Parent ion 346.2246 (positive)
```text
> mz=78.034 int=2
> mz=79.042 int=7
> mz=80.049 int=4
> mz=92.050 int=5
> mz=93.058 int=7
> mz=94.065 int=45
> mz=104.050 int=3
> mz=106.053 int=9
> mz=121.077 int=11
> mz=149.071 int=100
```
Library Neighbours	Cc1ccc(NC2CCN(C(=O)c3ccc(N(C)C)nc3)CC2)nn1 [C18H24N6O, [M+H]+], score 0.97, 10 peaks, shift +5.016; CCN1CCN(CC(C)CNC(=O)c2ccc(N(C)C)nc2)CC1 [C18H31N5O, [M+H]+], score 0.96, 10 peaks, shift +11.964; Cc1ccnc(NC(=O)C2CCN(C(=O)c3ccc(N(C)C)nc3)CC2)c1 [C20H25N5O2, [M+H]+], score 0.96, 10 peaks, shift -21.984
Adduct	[M+H]+
Candidate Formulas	C15H28FN5O3 (-0.9 ppm), C10H29ClFN9O (+1.6 ppm), C18H27N5O2 (+2.5 ppm), C13H25F2N9 (-8.0 ppm); 18 CHNOPSFCl formulas within 10 ppm
Formula	C18H27N5O2
Smiles	CN(C)c1ccc(C(=O)N2CCC(N3CCCC3C(N)=O)CC2)cn1
Instrument	Bruker timsTOF Pro 2
Collision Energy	60 eV
Ccs	189.8
